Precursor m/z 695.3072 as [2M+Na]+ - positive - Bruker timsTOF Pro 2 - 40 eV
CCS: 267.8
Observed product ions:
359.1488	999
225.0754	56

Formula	C19H20N4O2
Smiles	COc1ccc(C(C)N(C)C(=O)c2cnn(-c3ccccc3)n2)cc1
